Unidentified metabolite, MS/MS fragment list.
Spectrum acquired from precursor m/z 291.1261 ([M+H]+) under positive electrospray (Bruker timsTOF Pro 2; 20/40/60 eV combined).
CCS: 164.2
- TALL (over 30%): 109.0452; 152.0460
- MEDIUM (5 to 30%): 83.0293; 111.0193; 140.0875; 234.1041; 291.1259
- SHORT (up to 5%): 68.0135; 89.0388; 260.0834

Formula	C14H15FN4O2
Smiles	COc1cc(NC(=O)N(C)Cc2cccc(F)c2)ncn1
